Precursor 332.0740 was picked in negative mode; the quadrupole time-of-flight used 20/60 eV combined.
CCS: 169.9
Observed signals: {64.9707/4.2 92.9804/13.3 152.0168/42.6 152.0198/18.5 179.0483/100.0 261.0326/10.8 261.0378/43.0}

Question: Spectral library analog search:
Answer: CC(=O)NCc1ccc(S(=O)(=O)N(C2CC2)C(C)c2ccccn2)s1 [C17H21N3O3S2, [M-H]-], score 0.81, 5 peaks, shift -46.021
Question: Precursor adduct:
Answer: [M-H]-
Question: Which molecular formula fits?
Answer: C12H19N3O4S2
Question: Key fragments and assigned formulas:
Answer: 261.0378 C9H13N2O3S2-; 179.0483 C5H11N2O3S-; 152.0168 C7H6NOS-; 92.9804 C5HS-; 64.9707 HO2S-
Question: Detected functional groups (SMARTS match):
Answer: amide, sulfonamide, thiophene
Question: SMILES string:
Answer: O=S(=O)(c1ccc(CNC(C)=O)s1)N(C)CC(=O)N(C)C
Question: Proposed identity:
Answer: N,N-dimethyl-2-[N-methyl-5-(acetamidomethyl)thiophene-2-sulfonamido]acetamide
